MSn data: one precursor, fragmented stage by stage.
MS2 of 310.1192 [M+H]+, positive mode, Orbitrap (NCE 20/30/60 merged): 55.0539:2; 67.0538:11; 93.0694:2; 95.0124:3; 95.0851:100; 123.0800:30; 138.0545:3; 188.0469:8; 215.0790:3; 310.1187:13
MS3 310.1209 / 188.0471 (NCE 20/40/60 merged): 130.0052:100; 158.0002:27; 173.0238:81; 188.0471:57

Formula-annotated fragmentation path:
C16H21ClNO3+, minus C8H10O gives C8H11ClNO2+
Proposed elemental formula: C16H20ClNO3. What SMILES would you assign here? COc1cc(NC(=O)C2CC3CCC2C3)c(OC)cc1Cl.
